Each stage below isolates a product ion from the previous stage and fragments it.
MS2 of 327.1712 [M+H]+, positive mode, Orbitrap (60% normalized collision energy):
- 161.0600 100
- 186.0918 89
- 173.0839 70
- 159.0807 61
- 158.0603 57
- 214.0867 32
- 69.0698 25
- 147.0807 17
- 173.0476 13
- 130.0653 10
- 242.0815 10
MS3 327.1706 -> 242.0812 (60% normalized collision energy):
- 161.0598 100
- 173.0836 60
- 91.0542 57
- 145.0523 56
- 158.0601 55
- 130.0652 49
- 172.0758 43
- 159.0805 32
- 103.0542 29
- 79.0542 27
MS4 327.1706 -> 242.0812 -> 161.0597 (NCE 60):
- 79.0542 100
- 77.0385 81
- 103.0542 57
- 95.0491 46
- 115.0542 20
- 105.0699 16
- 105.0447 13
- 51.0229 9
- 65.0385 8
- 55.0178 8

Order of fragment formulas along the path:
C19H23N2O3+ -(C5H11N)-> C14H12NO3+
1. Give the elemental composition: C19H22N2O3
2. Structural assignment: CC1Cc2cc(-c3cc(CC(=O)NC4CCCC4)no3)ccc2O1
